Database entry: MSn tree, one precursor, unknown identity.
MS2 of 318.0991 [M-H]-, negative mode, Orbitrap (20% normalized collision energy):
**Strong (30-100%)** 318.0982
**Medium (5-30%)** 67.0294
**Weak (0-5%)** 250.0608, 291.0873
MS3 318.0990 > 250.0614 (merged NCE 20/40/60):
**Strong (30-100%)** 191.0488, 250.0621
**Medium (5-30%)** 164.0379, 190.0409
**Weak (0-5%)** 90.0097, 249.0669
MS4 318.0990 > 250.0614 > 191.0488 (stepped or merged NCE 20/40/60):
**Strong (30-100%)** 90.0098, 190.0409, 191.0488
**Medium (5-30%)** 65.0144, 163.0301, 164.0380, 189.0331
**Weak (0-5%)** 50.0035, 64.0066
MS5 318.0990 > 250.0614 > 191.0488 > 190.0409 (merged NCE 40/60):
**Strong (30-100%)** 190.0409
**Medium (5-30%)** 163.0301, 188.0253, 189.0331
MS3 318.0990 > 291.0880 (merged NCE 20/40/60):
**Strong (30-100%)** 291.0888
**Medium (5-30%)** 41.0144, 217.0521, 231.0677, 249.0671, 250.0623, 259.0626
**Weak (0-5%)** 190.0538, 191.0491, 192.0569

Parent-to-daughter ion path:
C17H12N5O2- -(CHN)-> C16H11N4O2-
Question: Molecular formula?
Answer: C17H13N5O2
Question: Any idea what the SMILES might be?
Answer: COC(=O)c1cc2c([nH]c3ccccc32)c(-c2ccnc(N)n2)n1
